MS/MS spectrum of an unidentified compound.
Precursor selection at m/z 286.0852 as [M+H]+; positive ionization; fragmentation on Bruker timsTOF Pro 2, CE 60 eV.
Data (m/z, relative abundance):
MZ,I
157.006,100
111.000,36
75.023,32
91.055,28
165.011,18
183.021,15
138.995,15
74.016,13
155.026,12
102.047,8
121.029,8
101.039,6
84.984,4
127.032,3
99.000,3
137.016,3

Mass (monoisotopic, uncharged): 285.0768. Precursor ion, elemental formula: C13H17ClNO4+. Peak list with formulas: 183.021 C9H8ClO2+, 165.011 C9H6ClO+, 157.006 C7H6ClO2+, 138.995 C7H4ClO+, 111.000 C6H4Cl+, 91.055 C7H7+, 75.023 C6H3+, 74.016 C6H2+. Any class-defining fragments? 91.055 = benzyl/tropylium. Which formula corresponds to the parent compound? C13H16ClNO4. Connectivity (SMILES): CN(CCC(=O)O)Cc1cc(Cl)c2c(c1)OCCO2.
